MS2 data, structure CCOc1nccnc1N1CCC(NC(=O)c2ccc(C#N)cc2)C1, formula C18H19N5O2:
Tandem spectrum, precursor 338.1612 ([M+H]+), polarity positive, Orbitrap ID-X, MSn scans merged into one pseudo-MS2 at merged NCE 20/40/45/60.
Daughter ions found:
big peaks, >30%	130.029 / 130.040 / 152.082 / 164.082 / 338.161
mid-size peaks, 5-30%	51.023 / 65.038 / 68.013 / 69.045 / 74.015 / 75.023 / 76.018 / 97.040 / 102.034 / 108.055 / 120.044 / 124.050 / 124.087 / 192.113 / 310.130
